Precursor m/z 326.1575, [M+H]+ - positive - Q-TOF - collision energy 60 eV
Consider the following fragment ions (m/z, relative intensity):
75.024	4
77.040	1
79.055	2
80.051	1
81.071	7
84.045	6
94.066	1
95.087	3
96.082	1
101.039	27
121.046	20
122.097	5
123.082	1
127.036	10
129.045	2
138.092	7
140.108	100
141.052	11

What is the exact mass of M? 325.1489
The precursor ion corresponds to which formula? C17H22F2NO3+
What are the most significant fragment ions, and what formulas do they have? 141.052 C8H7F2+; 140.108 C8H14NO+; 127.036 C7H5F2+; 95.087 C7H11+; 84.045 C4H6NO+; 81.071 C6H9+
Fragment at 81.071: C6H9+
Neutral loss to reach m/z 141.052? C9H15NO3
What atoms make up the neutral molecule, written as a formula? C17H21F2NO3
Unsaturation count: 7
List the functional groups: carboxylic acid; amide; benzene ring; piperidine; aryl fluoride
Candidate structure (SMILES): O=C(O)CCC1CCCCN1C(=O)CCc1cc(F)ccc1F
